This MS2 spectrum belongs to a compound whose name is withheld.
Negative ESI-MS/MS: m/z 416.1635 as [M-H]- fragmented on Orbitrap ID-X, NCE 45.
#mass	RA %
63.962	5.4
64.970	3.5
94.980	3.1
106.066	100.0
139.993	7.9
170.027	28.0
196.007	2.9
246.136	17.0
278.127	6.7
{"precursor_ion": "C21H26N3O4S-", "formula": "C21H27N3O4S", "rdbe": "10", "smiles": "CC1CN(CCNC(=O)c2cccc(S(=O)(=O)N(C)c3ccccc3)c2)CCO1"}
